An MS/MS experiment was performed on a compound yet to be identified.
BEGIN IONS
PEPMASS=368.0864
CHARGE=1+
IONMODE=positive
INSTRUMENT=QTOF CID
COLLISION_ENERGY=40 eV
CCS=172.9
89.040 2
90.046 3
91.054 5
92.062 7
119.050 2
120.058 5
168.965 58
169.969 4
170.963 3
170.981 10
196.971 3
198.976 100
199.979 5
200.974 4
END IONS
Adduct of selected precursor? [M+H]+
What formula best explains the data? C17H22BrNO3
Structure, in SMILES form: C1CCC2C(C1)CC(C(=O)O)N2Cc1cc(Br)ccc1OC
